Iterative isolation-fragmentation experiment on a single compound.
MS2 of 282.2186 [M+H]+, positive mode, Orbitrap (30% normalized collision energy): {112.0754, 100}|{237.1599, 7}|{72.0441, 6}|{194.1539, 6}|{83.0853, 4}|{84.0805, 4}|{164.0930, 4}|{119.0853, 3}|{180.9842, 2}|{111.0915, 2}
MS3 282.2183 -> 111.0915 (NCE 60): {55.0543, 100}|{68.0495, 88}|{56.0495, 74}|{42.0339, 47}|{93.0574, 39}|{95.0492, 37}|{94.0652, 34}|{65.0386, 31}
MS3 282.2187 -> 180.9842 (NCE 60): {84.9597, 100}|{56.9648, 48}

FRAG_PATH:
C15H28N3O2+ -(C9H17NO2)-> C6H11N2+
{"formula": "C15H27N3O2", "smiles": "CN(C)C(=O)N1CCC(C(=O)NC2CCCCC2)CC1"}
